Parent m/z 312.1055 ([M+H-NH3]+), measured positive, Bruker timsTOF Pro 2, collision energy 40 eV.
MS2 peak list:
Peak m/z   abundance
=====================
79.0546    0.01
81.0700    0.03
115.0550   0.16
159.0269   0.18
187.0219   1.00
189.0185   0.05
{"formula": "C18H20N2O2S", "smiles": "NC(=O)C1(CNC(=O)c2sccc2-c2ccccc2)CCCC1"}
